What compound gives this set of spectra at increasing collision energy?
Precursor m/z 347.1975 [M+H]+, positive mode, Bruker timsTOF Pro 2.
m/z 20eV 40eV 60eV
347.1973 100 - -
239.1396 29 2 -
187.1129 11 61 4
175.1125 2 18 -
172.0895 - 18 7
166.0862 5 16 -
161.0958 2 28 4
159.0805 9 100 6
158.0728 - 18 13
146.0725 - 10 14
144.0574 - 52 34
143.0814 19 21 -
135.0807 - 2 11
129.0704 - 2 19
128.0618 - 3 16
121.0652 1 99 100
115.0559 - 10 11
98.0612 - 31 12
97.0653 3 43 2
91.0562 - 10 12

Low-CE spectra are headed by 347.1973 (C19H27N2O4+); high-CE spectra are headed by 121.0652 (C8H9O+).
Formula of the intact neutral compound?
C19H26N2O4
Structure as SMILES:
COc1ccc(C2(CNC(=O)C3CC(=O)N(C)C3)CCOCC2)cc1
